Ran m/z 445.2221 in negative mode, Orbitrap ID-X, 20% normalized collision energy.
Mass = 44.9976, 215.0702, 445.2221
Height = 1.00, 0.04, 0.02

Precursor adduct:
[M+HCOO]-
Possible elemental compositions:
C14H30F2N6O5 (-1.7 ppm), C12H33ClN10OS (-2.3 ppm), C24H32O5 (-2.7 ppm), C18H37ClO7 (+2.8 ppm), C20H33F5S (+4.0 ppm); 36 CHNOPSFCl formulas within 5 ppm
Which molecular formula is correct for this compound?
C24H32O5
Origin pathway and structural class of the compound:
Terpenoids; Steroids; Bufadienolides
What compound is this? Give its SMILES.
CC12CCC(O)CC1CCC1C2CCC2(C)C(c3ccc(=O)oc3)C(O)C3OC132
Chemical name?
Desacetylcinobufagin
From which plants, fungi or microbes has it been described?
Bufo bufo, Bufo gargarizans
